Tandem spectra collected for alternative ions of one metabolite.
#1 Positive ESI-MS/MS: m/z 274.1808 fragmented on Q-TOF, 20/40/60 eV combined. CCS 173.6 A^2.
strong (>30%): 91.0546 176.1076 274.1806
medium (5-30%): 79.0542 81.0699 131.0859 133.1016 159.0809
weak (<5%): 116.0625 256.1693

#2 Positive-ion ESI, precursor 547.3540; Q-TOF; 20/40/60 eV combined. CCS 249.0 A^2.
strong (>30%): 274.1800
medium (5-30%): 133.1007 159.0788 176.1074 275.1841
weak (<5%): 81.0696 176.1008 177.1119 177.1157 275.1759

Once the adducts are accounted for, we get 273.1735 from 274.1808 as [M+H]+; 273.1734 from 547.3540 as [2M+H]+.
formula: C17H23NO2
fragments: from the [M+H]+ precursor, 176.1076 C11H14NO+; 159.0809 C11H11O+; 133.1016 C10H13+; 91.0546 C7H7+; 81.0699 C6H9+
smiles: O=C(NC1CCC(O)CC1)c1ccc2c(c1)CCCC2
